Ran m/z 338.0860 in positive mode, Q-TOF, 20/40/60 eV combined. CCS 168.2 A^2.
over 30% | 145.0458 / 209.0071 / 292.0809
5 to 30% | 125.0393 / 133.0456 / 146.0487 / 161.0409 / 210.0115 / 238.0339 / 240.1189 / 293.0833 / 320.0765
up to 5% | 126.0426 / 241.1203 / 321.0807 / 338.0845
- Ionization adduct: [M+H]+
- Formula: C16H16FNO4S
- Proposed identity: 1-[(1-fluoronaphthalen-2-yl)sulfonyl]piperidine-3-carboxylic acid
- What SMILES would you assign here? C(=O)(O)C1CCCN(S(=O)(=O)c2ccc3ccccc3c2F)C1
